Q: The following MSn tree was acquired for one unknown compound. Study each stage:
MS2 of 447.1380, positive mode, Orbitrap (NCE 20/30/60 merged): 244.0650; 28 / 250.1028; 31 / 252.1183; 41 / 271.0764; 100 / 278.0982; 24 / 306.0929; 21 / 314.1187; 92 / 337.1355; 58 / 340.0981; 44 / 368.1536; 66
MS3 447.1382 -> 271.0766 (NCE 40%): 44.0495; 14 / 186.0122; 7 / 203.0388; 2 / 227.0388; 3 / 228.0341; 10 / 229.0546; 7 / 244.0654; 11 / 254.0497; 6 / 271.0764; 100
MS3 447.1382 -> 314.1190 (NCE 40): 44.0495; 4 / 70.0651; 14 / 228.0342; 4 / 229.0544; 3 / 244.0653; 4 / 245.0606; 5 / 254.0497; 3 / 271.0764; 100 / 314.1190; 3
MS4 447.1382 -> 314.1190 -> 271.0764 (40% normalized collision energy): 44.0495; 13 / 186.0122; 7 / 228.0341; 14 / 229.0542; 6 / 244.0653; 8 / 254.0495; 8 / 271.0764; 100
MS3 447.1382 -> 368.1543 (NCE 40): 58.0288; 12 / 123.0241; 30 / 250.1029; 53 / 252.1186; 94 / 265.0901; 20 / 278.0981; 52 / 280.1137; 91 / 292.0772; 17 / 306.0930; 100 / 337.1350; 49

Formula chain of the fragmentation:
C22H24FN2O5S+ -(CFO3)-> C21H24N2O2S+
Question: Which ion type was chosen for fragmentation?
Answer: [M+H]+
Question: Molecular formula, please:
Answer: C22H23FN2O5S
Question: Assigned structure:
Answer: c1(C2CC2)cc2c(C(=O)NC)c(-c3ccc(F)cc3)oc2cc1N(CCO)S(C)(=O)=O
Question: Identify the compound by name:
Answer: Nesbuvir
